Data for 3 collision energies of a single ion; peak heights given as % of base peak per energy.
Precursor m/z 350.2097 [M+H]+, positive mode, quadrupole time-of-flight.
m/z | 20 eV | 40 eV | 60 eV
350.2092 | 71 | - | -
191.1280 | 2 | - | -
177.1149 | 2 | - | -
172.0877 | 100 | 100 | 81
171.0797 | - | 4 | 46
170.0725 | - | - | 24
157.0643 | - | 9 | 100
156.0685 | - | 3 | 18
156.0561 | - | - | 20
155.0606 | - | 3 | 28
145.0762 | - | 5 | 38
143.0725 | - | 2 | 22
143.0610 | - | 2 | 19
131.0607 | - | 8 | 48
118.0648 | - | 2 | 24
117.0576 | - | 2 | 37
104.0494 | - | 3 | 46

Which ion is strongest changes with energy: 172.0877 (C10H10N3+) at the low end, 157.0643 (C9H7N3+) at the high end.
{"fragments": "172.0877 C10H10N3+, 171.0797 C10H9N3+, 170.0725 C10H8N3+, 157.0643 C9H7N3+, 156.0685 C10H8N2+, 156.0561 C9H6N3+, 155.0606 C10H7N2+, 145.0762 C9H9N2+", "formula": "C19H23N7", "smiles": "Cn1cc(CNC2CCCN(c3cccnn3)C2)c(-c2ccncc2)n1"}
